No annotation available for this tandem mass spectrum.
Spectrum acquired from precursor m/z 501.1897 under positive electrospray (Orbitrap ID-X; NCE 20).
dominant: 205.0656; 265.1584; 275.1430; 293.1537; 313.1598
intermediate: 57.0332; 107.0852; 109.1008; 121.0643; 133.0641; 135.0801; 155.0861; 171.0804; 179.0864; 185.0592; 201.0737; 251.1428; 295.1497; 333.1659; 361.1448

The [M+H]+ assignment implies a neutral mass of 501.1897 - 1.0073 = 500.1824 Da.
Mass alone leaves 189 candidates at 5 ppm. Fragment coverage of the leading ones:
C15H27ClF2N10O5 +0.4 ppm, 100%
C14H27F2N10O6P +0.7 ppm, 100%
C23H25FN6O6 +0.9 ppm, 100%
C25H31F3O5S -4.0 ppm, 100%
Coverage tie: C25H31F3O5S and C23H25FN6O6. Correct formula C25H31F3O5S, mass error -4.0 ppm, RDBE 9.
Assign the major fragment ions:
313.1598 C20H22FO2+, loss of C5H10F2O3S
205.0656 C12H10FO2+, loss of C13H22F2O3S
121.0643 C8H9O+, loss of C17H23F3O4S
109.1008 C8H13+, loss of C17H19F3O5S
107.0852 C8H11+, loss of C17H21F3O5S
Here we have Fluticasone propionate, C25H31F3O5S, whose SMILES is CCC(=O)OC1(C(=O)SCF)C(C)CC2C3CC(F)C4=CC(=O)C=CC4(C)C3(F)C(O)CC21C.
